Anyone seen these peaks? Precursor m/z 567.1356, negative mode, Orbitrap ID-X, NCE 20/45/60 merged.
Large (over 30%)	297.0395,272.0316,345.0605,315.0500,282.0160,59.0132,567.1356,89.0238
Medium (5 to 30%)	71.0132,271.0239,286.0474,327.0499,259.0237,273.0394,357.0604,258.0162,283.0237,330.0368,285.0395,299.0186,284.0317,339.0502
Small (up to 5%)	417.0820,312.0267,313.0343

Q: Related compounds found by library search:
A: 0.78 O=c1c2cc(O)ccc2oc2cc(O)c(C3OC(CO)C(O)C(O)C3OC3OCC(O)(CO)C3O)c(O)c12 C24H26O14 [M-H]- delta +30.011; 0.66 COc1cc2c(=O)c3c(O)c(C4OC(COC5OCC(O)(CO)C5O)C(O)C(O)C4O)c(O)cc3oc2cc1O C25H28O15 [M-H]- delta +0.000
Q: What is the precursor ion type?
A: [M-H]-
Q: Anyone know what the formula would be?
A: C25H28O15
Q: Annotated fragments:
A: 345.0605 C17H13O8-, 297.0395 C16H9O6-, 272.0316 C14H8O6-
Q: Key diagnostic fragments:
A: 59.0132 = acetate or sugar cross-ring ion
Q: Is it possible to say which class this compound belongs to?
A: Organoheterocyclic compounds / Benzopyrans
Q: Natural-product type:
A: Shikimates and Phenylpropanoids; Xanthones
Q: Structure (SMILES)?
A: COc1cc2c(=O)c3c(O)c(C4OC(CO)C(O)C(O)C4OC4OCC(O)(CO)C4O)c(O)cc3oc2cc1O
Q: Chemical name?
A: Polygalaxanthone XI
Q: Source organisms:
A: Polygala tenuifolia
